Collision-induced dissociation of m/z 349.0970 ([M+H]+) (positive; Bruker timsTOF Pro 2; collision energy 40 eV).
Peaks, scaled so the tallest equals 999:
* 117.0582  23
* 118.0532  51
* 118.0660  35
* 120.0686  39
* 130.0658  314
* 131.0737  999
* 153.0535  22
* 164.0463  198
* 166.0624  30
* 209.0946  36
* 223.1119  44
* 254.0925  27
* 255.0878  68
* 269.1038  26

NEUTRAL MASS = 348.0892
FORMULA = C15H16N4O4S
GROUPS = aniline nitrogen; nitro; sulfonamide; benzene ring; pyridine
SMILES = CS(=O)(=O)N1CCN(c2ccc([N+](=O)[O-])cn2)Cc2ccccc21
